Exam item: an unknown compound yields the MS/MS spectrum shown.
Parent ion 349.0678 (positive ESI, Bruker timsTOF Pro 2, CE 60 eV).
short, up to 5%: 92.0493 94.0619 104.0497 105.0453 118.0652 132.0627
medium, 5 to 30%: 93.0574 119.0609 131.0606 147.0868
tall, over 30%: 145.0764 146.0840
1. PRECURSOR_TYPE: [M+H]+
2. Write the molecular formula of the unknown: C16H16N2O3S2
3. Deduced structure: Cc1cccn2cc(CS(=O)c3ccccc3S(C)(=O)=O)nc12
